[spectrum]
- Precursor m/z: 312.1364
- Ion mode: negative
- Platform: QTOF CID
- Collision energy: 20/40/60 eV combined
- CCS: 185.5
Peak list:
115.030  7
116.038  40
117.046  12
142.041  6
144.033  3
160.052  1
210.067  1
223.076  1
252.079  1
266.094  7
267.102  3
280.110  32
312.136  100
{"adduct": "[M-H]-", "precursor_ion": "C17H18N3O3-", "fragments": "280.110 C16H14N3O2-, 117.046 C7H5N2-, 116.038 C7H4N2-", "neutral_losses": "CH4O (methanol) to 280.110", "formula": "C17H19N3O3", "rdbe": "10", "name": "N-[1-(5-ethylfuran-2-yl)-2-methoxyethyl]-1H-1,3-benzodiazole-5-carboxamide", "smiles": "CCc1ccc(C(COC)NC(=O)c2ccc3[nH]cnc3c2)o1"}
